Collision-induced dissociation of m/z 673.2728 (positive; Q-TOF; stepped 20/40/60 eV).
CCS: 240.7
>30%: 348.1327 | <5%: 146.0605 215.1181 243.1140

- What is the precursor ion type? [2M+Na]+
- Note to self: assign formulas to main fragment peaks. 348.1327 C18H19N3NaO3+; 215.1181 C13H15N2O+
- What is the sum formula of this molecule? C18H19N3O3
- Equivalents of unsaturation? 11
- What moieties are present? amide; nitrile; benzene ring; pyrrolidine
- Structure, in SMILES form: c1cc(CC#N)ccc1OCC(=O)N1CCCC1c1cc(C)on1
